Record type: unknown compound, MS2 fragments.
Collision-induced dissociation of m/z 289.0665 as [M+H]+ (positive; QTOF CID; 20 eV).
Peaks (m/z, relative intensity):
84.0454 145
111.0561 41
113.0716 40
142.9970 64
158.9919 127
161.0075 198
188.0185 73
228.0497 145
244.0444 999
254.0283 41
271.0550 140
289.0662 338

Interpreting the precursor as [M+H]+ gives M = 289.0665 - 1.0073, i.e. 288.0592 Da.
The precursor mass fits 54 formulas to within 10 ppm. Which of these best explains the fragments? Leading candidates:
C10H12N2O8 -0.5 ppm, 81%
C10H11F2N4O2P +1.6 ppm, 90%
C11H13FN2O4S +4.2 ppm, 93%
C7H18ClN4O2PS +5.4 ppm, 90%
The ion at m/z 142.9970 discriminates the candidates: C11H13FN2O4S gives C6H4FOS+, while C10H11F2N4O2P offers no subformula.
We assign C11H13FN2O4S, which fits the MS/MS peaks best (+4.2 ppm; RDBE = 6).
Fragment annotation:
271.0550 C11H12FN2O3S+, loss of water (H2O)
254.0283 C11H9FNO3S+, loss of H5NO
244.0444 C10H11FNO3S+, loss of formamide (or NH3 + CO) (CH3NO)
228.0497 C10H11FNO2S+, loss of CH3NO2
188.0185 C7H7FNO2S+, loss of C4H7NO2
161.0075 C6H6FO2S+, loss of C5H8N2O2
158.9919 C6H4FO2S+, loss of C5H10N2O2
142.9970 C6H4FOS+, loss of C5H10N2O3
84.0454 C4H6NO+, loss of C7H8FNO3S
Give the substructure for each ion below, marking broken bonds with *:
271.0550 *C1(C(N)=O)CCN(S(=O)(=O)c2ccccc2F)C1
254.0283 *C(=O)C1(*)CCN(S(=O)(=O)c2ccccc2F)C1
244.0444 *C1(O)CCN(S(=O)(=O)c2ccccc2F)C1
228.0497 *C1(*)CCN(S(=O)(=O)c2ccccc2F)C1
Solution: 1-(2-fluorobenzenesulfonyl)-3-hydroxypyrrolidine-3-carboxamide (C11H13FN2O4S), SMILES OC1(C(N)=O)CCN(S(=O)(=O)c2ccccc2F)C1.
